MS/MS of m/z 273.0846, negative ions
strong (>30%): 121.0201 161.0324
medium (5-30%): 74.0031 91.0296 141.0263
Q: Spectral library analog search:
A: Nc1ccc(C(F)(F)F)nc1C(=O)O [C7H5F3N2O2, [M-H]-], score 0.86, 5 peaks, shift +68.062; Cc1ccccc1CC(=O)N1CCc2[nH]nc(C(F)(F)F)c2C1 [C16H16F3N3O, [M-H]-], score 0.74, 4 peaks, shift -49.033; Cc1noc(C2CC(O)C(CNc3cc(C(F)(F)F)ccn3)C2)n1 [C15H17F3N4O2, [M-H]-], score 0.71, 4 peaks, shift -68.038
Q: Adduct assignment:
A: [M-H]-
Q: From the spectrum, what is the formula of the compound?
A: C12H13F3N2O2
Q: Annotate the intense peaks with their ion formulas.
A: 161.0324 C6H4F3N2-; 141.0263 C6H3F2N2-; 121.0201 C6H2FN2-
Q: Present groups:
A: carboxylic acid; pyridine; pyrrolidine; trifluoromethyl
Q: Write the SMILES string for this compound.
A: CC1CN(c2ncccc2C(F)(F)F)CC1C(=O)O
Q: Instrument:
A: Orbitrap ID-X
Q: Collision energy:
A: NCE 60%
